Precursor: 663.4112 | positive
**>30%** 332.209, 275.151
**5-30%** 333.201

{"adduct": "[2M+H]+", "formula": "C17H25N5O2", "smiles": "CN1CCN(c2ncc3c(n2)CCN(C(=O)OC2CCC2)C3)CC1", "name": "cyclobutyl 2-(4-methylpiperazin-1-yl)-5H,6H,7H,8H-pyrido[4,3-d]pyrimidine-6-carboxylate", "instrument": "Bruker timsTOF Pro 2", "collision_energy": "20/40 eV combined", "ccs": "272.8"}
